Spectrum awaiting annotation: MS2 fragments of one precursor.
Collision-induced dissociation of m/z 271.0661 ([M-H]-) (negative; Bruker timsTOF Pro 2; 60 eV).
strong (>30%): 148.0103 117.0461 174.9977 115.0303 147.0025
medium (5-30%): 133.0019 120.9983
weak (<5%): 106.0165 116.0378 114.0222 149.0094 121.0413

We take [M-H]-, so the intact neutral weighs 271.0661 + 1.0073 = 272.0734 Da.
Against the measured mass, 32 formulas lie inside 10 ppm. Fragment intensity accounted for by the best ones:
C13H12N4OS +0.7 ppm, 94%
C12H14ClFN2O2 +2.2 ppm, 96%
C11H14FN2O3P +2.8 ppm, 94%
C10H13FN4O2S -3.5 ppm, 94%
C11H17N2O2PS -5.4 ppm, 94%
Candidate C13H12N4OS preferred (+0.7 ppm, RDBE 10); candidates such as C12H14ClFN2O2 achieve the same coverage only with more heteroatom kinds.
Annotated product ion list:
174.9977 C8H3N2OS-, loss of C5H8N2
148.0103 C7H4N2S-, loss of C6H7N2O
147.0025 C7H3N2S-, loss of C6H8N2O
Candidate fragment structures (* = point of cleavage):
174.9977 *C(=O)Nc1ccc2sncc2c1
148.0103 *Nc1ccc2sncc2c1
147.0025 *Nc1ccc2sncc2c1
Spectrum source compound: Cn1cc(CC(=O)Nc2ccc3sncc3c2)cn1, C13H12N4OS.
